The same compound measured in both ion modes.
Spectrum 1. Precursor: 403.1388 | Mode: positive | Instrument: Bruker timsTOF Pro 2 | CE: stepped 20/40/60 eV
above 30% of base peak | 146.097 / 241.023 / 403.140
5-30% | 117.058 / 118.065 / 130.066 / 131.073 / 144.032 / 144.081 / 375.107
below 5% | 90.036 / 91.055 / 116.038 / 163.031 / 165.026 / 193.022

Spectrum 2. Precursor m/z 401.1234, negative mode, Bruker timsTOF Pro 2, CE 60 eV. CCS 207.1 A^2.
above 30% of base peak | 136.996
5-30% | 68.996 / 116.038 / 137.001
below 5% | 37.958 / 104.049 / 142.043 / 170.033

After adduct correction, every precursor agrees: 402.1315 from 403.1388 as [M+H]+, 402.1307 from 401.1234 as [M-H]-.
{"formula": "C20H17F3N4O2", "fragments": "from the [M+H]+ precursor, 375.107 C18H14F3N4O2+; 241.023 C10H4F3N2O2+; 146.097 C10H12N+; 144.032 C8H4N2O+; 118.065 C8H8N+", "smiles": "c1(C(F)(F)F)nc(-c2cccc(C(=O)NCC3(c4ccccn4)CCC3)c2)no1"}
